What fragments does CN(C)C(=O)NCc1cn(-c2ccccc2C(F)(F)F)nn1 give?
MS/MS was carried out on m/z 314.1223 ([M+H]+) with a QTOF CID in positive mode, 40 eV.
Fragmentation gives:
ProductMz	INTENSITY [%]
72.0449	11
128.0497	2
145.0263	5
148.0561	4
151.0357	3
178.0468	100
198.0530	24
CCS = 166.2
